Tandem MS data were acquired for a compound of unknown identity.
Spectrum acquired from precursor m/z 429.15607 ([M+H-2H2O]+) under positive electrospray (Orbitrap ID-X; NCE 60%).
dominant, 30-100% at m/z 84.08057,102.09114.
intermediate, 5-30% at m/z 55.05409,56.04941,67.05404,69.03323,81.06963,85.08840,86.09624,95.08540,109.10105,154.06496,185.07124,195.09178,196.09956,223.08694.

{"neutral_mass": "464.1696", "precursor_ion": "C24H21N4O4+", "fragments": "223.08694 C14H11N2O+; 196.09956 C13H12N2+; 195.09178 C13H11N2+", "formula": "C24H24N4O6", "rdbe": "15", "class": "Organic acids and derivatives > Carboxylic acids and derivatives > Amino acids, peptides, and analogues", "groups": "ester, lactam, alcohol, methoxy, benzene ring, pyrimidine", "smiles": "c1ccc2c(=O)n(C(CC3(O)c4ccccc4N4C(=O)C(C)(C)N(O)C43)C(=O)OC)cnc2c1", "name": "Tryptoquivaline R"}
